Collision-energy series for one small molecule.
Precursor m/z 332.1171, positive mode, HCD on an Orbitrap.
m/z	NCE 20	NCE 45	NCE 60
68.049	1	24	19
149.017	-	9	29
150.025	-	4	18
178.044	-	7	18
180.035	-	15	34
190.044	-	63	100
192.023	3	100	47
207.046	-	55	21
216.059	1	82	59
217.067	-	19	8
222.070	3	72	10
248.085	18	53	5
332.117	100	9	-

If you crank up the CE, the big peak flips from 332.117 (C15H18N5O2S+) to 190.044 (C9H8N3S+).
- Which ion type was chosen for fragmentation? [M+H]+
- What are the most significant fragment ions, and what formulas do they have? 248.085 C12H14N3OS+, 222.070 C10H12N3OS+, 216.059 C11H10N3S+, 207.046 C9H9N3OS+, 190.044 C9H8N3S+, 178.044 C8H8N3S+, 150.025 C7H6N2S+, 149.017 C7H5N2S+
- Which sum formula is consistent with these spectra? C15H17N5O2S
- Candidate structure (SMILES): COC1CC(c2nnc(C)o2)N(c2ncnc3sc(C)cc23)C1
